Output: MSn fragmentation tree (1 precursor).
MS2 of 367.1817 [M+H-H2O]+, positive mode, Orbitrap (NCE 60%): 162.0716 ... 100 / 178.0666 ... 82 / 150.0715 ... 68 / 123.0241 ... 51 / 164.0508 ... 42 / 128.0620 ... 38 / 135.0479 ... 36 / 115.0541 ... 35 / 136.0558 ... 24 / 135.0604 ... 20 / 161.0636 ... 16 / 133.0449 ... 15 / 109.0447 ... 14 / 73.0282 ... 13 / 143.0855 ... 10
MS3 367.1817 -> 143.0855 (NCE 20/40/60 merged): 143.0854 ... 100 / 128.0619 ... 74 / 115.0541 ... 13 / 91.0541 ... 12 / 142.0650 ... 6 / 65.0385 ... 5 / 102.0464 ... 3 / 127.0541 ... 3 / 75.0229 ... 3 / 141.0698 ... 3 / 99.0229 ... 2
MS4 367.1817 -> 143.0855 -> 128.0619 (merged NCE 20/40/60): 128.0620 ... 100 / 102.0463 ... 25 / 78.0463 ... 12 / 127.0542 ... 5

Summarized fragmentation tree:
C22H24FN2O2+ -(C11H13FN2O2)-> C11H11+ -(CH3)-> C10H8+
1. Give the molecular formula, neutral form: C22H25FN2O3
2. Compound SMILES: O=C(NCC1(C(O)c2ccccc2)CC1)c1cc(F)ccc1N1CCOCC1
